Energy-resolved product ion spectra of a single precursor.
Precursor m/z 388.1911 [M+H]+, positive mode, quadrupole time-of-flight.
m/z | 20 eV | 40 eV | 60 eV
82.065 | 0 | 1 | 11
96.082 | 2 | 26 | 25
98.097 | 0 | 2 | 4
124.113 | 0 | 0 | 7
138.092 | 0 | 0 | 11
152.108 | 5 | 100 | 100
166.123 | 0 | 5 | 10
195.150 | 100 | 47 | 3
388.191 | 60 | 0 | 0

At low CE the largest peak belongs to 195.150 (C11H19N2O+); by high CE, 152.108 (C9H14NO+) is largest.
1. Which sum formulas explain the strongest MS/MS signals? 195.150 C11H19N2O+, 166.123 C10H16NO+, 152.108 C9H14NO+, 138.092 C8H12NO+, 96.082 C6H10N+, 82.065 C5H8N+
2. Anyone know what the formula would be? C20H26ClN5O
3. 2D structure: Cn1c(CN2CCC(N3CCCCC3=O)CC2)nnc1-c1ccc(Cl)cc1
